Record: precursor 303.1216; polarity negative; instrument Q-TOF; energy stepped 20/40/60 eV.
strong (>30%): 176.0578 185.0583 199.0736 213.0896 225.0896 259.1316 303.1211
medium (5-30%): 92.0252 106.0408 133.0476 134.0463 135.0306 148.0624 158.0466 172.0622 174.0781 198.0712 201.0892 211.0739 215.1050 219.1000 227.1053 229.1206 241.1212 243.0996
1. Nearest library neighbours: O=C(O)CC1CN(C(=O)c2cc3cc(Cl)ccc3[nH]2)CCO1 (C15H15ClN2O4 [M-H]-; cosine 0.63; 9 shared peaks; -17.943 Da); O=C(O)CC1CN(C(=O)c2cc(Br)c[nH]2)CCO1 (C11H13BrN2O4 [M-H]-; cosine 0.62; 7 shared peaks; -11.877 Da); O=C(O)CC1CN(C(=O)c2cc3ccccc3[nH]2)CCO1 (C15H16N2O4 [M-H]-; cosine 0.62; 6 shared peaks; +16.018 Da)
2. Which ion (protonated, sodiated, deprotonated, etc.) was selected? [M-H]-
3. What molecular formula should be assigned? C13H16N6O3
4. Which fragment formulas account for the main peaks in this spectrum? 259.1316 C12H15N6O-, 225.0896 C11H9N6-, 213.0896 C10H9N6-, 199.0736 C9H7N6-, 185.0583 C8H5N6-
5. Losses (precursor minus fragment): CO2 (carbon dioxide) to 259.1316
6. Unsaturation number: 9
7. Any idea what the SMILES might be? Nc1c(N2CCOC(CC(=O)O)C2)ncnc1-n1cccn1
8. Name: 2-{4-[5-amino-6-(1H-pyrazol-1-yl)pyrimidin-4-yl]morpholin-2-yl}acetic acid
